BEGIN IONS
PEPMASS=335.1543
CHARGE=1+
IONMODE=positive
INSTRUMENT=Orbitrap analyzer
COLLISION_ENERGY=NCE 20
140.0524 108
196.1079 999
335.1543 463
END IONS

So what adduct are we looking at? [M+H]+. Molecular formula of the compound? C16H22N4O2S. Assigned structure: COCCn1nc(C)c(NC(=O)N2CCc3sccc3C2)c1C.
